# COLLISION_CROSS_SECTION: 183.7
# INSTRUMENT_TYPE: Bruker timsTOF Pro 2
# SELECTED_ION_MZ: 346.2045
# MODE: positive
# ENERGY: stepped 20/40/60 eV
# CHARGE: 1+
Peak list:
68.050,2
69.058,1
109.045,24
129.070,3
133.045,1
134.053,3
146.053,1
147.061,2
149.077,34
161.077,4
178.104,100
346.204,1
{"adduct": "[M+H]+", "formula": "C18H24FN5O", "smiles": "Fc1cccc(C2CCCN2Cc2nnnn2CC2CCOCC2)c1"}
